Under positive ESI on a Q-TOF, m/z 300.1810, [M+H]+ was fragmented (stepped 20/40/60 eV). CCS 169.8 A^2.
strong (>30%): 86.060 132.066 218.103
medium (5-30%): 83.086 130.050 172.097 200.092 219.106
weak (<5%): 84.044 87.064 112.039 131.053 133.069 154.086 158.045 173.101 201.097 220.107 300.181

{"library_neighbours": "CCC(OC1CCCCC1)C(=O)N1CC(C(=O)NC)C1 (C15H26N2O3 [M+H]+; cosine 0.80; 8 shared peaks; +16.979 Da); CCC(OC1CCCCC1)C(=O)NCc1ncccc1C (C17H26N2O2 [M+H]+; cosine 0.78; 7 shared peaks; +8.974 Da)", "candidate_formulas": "C15H25NO5 (+1.5 ppm), C16H21N5O (-3.0 ppm), C8H22FN7O4 (+6.7 ppm); 17 CHNOPSFCl formulas within 10 ppm", "formula": "C15H25NO5", "groups": "carboxylic acid, amide, morpholine", "smiles": "CCC(OC1CCCCC1)C(=O)N1CCOC(C(=O)O)C1"}
